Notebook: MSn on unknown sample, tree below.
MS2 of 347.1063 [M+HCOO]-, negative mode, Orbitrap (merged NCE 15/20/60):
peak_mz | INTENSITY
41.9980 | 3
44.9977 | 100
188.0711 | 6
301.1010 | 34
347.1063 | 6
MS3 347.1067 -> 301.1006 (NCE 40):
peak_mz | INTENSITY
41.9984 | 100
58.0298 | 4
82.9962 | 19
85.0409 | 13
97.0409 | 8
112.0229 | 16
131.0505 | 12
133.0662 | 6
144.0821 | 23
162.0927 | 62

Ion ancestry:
C17H19N2O4S- -(CH2O2)-> C16H17N2O2S-
Which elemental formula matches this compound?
C16H18N2O2S
Deduced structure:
O=C(NCc1cccs1)NCC1(O)CCc2ccccc21
